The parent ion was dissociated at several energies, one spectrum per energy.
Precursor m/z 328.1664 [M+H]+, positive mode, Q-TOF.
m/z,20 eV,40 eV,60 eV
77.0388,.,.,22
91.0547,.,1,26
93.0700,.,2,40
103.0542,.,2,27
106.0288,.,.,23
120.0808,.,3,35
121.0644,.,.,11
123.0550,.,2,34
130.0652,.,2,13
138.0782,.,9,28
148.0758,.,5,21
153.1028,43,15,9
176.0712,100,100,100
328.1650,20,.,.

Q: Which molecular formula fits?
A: C18H21N3O3
Q: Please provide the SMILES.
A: CCN(C(=O)c1cc2c([nH]c1=O)CCCC2)c1ccc(OC)nc1
Q: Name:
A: N-ethyl-N-(6-methoxypyridin-3-yl)-2-oxo-1,2,5,6,7,8-hexahydroquinoline-3-carboxamide
